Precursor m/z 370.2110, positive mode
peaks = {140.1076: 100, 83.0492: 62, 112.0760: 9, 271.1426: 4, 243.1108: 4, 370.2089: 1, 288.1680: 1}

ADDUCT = [M+H]+
CANDIDATE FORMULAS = C19H26F3N3O (+2.5 ppm), C11H25F2N9O3 (-3.0 ppm), C18H28FN3O4 (-7.2 ppm); 43 CHNOPSFCl formulas within 10 ppm
FORMULA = C19H26F3N3O
FRAGMENTS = 271.1426 C14H18F3N2+, 243.1108 C12H14F3N2+, 140.1076 C8H14NO+, 112.0760 C6H10NO+, 83.0492 C5H7O+
GROUPS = amide, tertiary amine, aniline nitrogen, benzene ring, piperazine, trifluoromethyl
SMILES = CC1CC1C(=O)NCCCN1CCN(c2cccc(C(F)(F)F)c2)CC1
INSTRUMENT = Bruker timsTOF Pro 2
COLLISION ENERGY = 40 eV
CCS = 191.8
